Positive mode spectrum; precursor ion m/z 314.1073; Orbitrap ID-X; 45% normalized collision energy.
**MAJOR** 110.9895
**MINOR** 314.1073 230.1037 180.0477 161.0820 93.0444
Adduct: [M+H]+
Candidate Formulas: C15H15N5OS (+0.9 ppm), C11H18ClF2N3O3 (-1.4 ppm), C9H18Cl2FN7 (+4.9 ppm); 22 CHNOPSFCl formulas within 5 ppm
Formula: C15H15N5OS
Fragments: 230.1037 C11H12N5O+; 110.9895 C5H3OS+; 93.0444 C5H5N2+
Smiles: c1ccc(C(=O)N2CCN(c3nnc4ccccn34)CC2)s1
Name: 1-(THIOPHENE-2-CARBONYL)-4-{[1,2,4]TRIAZOLO[4,3-A]PYRIDIN-3-YL}PIPERAZINE
